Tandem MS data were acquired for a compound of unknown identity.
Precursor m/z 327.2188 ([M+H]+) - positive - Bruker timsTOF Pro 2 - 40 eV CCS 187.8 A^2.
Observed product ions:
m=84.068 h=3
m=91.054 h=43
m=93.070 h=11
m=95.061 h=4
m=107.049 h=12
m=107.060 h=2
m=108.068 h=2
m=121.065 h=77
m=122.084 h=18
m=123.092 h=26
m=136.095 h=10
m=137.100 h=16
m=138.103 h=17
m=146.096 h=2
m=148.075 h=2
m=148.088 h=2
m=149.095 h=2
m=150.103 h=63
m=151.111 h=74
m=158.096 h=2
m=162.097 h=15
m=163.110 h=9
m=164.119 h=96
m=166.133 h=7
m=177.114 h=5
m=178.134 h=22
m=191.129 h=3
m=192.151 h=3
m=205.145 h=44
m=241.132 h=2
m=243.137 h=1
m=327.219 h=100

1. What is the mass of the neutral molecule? 326.2107
2. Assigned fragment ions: 164.119 C9H14N3+; 150.103 C8H12N3+; 121.065 C8H9O+
3. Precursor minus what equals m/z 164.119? C10H13NO
4. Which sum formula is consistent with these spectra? C19H26N4O
5. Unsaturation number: 9
6. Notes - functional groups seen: methoxy; tertiary amine; aniline nitrogen; benzene ring; piperazine; pyrimidine
7. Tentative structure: COc1ccccc1CN1CCN(c2ccnc(C(C)C)n2)CC1
